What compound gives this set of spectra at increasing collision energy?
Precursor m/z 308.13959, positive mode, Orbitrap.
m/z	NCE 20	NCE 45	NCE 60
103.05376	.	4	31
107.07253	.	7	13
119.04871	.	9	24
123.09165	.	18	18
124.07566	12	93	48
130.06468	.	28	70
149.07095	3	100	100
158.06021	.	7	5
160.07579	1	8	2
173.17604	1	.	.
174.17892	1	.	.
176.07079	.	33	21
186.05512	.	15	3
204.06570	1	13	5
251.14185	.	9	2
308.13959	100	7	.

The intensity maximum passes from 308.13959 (C18H18N3O2+) at low energy to 149.07095 (C8H9N2O+) at high energy.
- The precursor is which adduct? [M+H]+
- Fragment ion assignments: 186.05512 C11H8NO2+; 149.07095 C8H9N2O+; 130.06468 C9H8N+; 123.09165 C7H11N2+; 107.07253 C7H9N+
- Assigned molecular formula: C18H17N3O2
- Compound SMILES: c1(C)ccc(-c2ocnc2C(=O)Nc2cc(C)nc(C)c2)cc1
